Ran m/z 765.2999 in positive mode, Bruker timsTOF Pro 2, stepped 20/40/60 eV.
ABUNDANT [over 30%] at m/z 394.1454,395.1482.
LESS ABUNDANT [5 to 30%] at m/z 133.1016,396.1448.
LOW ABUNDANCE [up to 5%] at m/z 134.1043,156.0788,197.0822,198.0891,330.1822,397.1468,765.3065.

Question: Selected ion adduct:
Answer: [2M+Na]+
Question: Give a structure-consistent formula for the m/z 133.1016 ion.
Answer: C10H13+
Question: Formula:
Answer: C21H25NO3S
Question: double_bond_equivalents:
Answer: 10
Question: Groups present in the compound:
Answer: amide; sulfone; benzene ring
Question: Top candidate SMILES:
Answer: CC(C)c1ccc(CS(=O)(=O)CC(=O)N2CCc3ccccc3C2)cc1
